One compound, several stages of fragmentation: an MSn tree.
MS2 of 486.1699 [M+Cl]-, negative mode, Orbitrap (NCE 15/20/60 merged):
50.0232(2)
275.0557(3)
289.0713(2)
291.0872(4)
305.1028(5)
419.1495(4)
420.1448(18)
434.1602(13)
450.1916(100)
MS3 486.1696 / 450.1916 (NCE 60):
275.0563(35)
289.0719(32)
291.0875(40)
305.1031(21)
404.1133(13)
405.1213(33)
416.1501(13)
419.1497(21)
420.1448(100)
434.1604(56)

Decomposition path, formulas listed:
C27H25ClN5O2-, minus ClH gives C27H24N5O2-
formula	C27H25N5O2
smiles	COc1ccc2c(Nc3cc(NC(=O)c4cccc(C(C)(C)C#N)c4)ccc3C)ncnc2c1
